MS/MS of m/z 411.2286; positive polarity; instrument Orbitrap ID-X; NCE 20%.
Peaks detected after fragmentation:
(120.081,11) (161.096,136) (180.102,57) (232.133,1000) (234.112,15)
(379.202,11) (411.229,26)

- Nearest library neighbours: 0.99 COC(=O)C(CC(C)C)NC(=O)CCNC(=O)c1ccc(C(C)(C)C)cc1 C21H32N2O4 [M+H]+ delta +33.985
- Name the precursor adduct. [M+H]+
- Which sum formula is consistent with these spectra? C24H30N2O4
- Annotated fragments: 232.133 C14H18NO2+; 180.102 C10H14NO2+; 161.096 C11H13O+
- Please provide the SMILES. C(Cc1ccccc1)(NC(=O)CCNC(=O)c1ccc(C(C)(C)C)cc1)C(=O)OC
